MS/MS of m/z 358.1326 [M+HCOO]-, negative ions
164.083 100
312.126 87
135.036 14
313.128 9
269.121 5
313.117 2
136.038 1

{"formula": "C16H16FN5O", "fragments": "312.126 C16H15FN5O-, 269.121 C15H14FN4-, 164.083 C8H10N3O-, 135.036 C7H4FN2-", "smiles": "Cn1cc(C2CN(c3cccc(F)c3C#N)CC2C(N)=O)cn1", "instrument": "Bruker timsTOF Pro 2", "collision_energy": "20 eV", "ccs": "196.4"}
